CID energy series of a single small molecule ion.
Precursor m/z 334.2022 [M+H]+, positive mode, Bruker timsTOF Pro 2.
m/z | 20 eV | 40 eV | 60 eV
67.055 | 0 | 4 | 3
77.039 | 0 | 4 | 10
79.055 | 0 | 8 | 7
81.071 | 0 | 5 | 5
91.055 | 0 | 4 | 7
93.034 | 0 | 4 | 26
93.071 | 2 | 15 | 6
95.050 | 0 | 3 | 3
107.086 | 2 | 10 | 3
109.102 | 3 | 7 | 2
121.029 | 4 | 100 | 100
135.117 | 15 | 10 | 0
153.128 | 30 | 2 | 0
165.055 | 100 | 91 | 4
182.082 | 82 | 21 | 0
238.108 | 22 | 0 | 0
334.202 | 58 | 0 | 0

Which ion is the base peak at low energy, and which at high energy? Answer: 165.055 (C9H9O3+) and 121.029 (C7H5O2+), respectively.
1. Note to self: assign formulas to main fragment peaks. 238.108 C12H16NO4+, 182.082 C9H12NO3+, 165.055 C9H9O3+, 153.128 C10H17O+, 135.117 C10H15+, 121.029 C7H5O2+, 107.086 C8H11+, 93.071 C7H9+
2. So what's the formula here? C19H27NO4
3. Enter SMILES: O=C(NC1CCOC2(CCCCC2)C1)c1ccc(OCCO)cc1
4. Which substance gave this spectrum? 4-(2-hydroxyethoxy)-N-{1-oxaspiro[5.5]undecan-4-yl}benzamide
